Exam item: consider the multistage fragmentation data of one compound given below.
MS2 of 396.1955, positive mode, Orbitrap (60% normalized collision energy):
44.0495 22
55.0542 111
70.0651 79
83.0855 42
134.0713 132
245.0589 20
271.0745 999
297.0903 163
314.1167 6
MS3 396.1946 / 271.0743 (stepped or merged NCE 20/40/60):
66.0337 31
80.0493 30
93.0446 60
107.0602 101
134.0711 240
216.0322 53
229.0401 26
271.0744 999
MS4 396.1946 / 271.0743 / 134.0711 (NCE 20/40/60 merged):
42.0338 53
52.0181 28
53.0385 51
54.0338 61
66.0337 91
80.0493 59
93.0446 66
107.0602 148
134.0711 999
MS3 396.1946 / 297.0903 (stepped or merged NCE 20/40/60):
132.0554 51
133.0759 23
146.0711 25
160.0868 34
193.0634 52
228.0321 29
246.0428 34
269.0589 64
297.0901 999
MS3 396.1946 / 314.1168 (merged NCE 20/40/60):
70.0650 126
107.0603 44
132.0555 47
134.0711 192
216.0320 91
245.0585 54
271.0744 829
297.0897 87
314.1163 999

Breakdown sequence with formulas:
C22H27ClN5+, minus C8H15N gives C14H12ClN4+
C22H27ClN5+, minus C6H13N gives C16H14ClN4+
C22H27ClN5+, minus C6H10 gives C16H17ClN5+
Ion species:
[M+H]+
Composition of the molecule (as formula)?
C22H26ClN5
Molecular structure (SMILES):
Clc1ccc(-c2cc3c(N4CCN(C5CCCCC5)CC4)nccn3n2)cc1
